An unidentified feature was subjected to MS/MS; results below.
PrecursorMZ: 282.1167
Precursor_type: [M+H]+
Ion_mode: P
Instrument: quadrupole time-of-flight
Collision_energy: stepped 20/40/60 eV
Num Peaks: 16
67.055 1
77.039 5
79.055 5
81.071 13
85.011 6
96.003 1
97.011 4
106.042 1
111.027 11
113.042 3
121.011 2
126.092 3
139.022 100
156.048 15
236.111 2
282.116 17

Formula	C14H19NO3S
Smiles	CCc1ccsc1C(=O)NC1CCC(C(=O)O)CC1
Name	4-(3-ethylthiophene-2-amido)cyclohexane-1-carboxylic acid
